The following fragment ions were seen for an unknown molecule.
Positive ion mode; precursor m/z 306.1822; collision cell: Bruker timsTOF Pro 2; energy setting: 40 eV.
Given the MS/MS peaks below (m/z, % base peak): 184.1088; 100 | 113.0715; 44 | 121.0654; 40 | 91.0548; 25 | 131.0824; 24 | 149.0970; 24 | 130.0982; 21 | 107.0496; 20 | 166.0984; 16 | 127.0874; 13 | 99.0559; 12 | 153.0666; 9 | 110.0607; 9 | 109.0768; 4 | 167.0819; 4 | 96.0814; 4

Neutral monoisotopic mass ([M+H]+): 306.1822 - 1.0073 = 305.1749 Da
Note: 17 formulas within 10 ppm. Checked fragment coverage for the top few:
C16H23N3O3 +3.2 ppm, 100%
C10H24N7O2P +6.6 ppm, 100%
C9H20FN9O2 +8.3 ppm, 100%
C11H21F2N7O -8.7 ppm, 64%
Equal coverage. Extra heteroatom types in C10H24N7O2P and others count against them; C16H23N3O3 stands (+3.2 ppm, RDBE 7).
MS2 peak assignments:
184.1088 C8H14N3O2+, loss of C8H10O
166.0984 C8H12N3O+, loss of C8H12O2
149.0970 C10H13O+, loss of C6H11N3O2
130.0982 C5H12N3O+, loss of C11H12O2
127.0874 C6H11N2O+, loss of C10H13NO2
121.0654 C8H9O+, loss of C8H15N3O2
113.0715 C5H9N2O+, loss of C11H15NO2
107.0496 C7H7O+, loss of C9H17N3O2
91.0548 C7H7+, loss of C9H17N3O3
Record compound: 3-methyl-1-{1-[2-(2-methylphenoxy)butanoyl]azetidin-3-yl}urea [C16H23N3O3] CCC(Oc1ccccc1C)C(=O)N1CC(NC(=O)NC)C1
